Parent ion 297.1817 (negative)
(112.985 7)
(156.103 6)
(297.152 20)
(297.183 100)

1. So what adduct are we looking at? [M-H]-
2. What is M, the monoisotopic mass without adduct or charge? 298.1893
3. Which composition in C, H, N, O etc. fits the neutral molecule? C15H26N2O4
4. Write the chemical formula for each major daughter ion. 156.103 C8H14NO2-
5. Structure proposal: CC(C)(C)C(=O)NCC(=O)N1CCC(CCC(=O)O)CC1
6. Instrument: Orbitrap ID-X
7. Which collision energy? 20% (normalized)
